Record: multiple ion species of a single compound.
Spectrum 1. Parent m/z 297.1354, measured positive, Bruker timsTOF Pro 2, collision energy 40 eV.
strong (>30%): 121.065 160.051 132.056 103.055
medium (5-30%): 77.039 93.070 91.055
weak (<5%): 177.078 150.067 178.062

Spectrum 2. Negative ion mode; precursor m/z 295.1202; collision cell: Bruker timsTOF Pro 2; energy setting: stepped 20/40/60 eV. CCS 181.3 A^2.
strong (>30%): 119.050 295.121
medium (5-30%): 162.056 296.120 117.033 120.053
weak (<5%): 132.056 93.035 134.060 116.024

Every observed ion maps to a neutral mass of 296.1281 from 297.1354 as [M+H]+, 296.1275 from 295.1202 as [M-H]-.
{"formula": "C16H16N4O2", "fragments": "from the [M+H]+ precursor, 160.051 C8H6N3O+; 132.056 C7H6N3+; 121.065 C8H9O+; 103.055 C8H7+; 77.039 C6H5+", "smiles": "CC(NC(=O)c1ccnc2c1ncn2C)c1cccc(O)c1", "name": "N-[(1R)-1-(3-hydroxyphenyl)ethyl]-3-methyl-3H-imidazo[4,5-b]pyridine-7-carboxamide"}
